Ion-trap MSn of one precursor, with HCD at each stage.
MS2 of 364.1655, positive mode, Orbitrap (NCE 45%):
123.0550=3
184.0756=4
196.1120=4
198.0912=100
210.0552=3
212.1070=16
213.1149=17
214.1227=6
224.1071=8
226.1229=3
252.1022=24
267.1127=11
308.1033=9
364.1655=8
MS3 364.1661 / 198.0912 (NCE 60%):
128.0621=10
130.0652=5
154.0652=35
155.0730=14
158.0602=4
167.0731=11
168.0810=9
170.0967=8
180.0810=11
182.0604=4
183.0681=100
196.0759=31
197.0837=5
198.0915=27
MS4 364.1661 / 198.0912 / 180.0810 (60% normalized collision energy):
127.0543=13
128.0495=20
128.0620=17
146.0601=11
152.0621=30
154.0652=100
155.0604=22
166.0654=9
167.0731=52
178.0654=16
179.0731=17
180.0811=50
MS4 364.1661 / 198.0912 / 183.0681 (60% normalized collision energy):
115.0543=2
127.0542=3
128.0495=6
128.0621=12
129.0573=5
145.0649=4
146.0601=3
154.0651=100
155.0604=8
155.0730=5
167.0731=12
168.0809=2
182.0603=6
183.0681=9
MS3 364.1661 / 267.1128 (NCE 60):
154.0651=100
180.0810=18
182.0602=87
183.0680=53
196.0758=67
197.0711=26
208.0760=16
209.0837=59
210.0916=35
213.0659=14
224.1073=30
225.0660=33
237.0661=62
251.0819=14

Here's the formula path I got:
C21H22N3O3+, minus C8H10N2O2 gives C13H12NO+, minus H2O gives C13H10N+
C21H22N3O3+, minus C8H10N2O2 gives C13H12NO+, minus CH3 gives C12H9NO+
C21H22N3O3+, minus C5H7NO gives C16H15N2O2+
{"adduct": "[M+H]+", "formula": "C21H21N3O3", "np_class": "Alkaloids; Anthranilic acid alkaloids; Benzodiazepine alkaloids", "smiles": "CC1(C)C=CN2C(=O)C3=CCCN3C(=O)C2CC12Nc1ccccc1C2=O", "name": "Austamide"}
